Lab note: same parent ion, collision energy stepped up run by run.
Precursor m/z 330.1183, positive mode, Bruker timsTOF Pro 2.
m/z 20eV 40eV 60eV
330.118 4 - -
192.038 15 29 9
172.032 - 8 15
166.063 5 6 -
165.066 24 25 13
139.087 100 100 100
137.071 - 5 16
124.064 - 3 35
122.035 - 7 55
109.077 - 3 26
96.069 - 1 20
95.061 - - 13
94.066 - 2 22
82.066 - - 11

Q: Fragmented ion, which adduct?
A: [M+H]+
Q: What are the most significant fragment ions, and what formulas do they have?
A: 192.038 C6H5F3N3O+; 172.032 C6H4F2N3O+; 165.066 C8H9N2O2+; 137.071 C7H9N2O+; 122.035 C5H4N3O+; 109.077 C6H9N2+; 82.066 C5H8N+
Q: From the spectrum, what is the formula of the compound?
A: C13H14F3N5O2
Q: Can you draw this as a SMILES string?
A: Cc1ccn(C)c(=O)c1NC(=O)Nc1ccn(CC(F)(F)F)n1
